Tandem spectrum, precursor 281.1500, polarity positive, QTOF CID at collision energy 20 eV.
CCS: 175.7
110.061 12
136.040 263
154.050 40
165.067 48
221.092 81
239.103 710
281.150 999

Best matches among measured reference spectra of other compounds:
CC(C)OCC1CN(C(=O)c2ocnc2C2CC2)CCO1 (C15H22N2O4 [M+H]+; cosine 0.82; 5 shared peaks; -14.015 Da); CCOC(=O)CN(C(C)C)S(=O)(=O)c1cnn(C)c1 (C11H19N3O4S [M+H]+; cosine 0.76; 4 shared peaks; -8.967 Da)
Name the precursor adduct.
[M+H]+
Formula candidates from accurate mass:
C14H20N2O4 (+1.5 ppm), C15H16N6 (-3.3 ppm), C17H19F3 (-4.1 ppm), C12H25O5P (-4.4 ppm), C12H25FN2S2 (-5.7 ppm); 18 CHNOPSFCl formulas within 10 ppm
Chemical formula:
C14H20N2O4
Give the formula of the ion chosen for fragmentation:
C14H21N2O4+
What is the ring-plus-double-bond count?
6
What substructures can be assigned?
ester; amide; pyridine
Propose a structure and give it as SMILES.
CC(C)OC(=O)C(C)CNC(=O)c1ccc(=O)n(C)c1
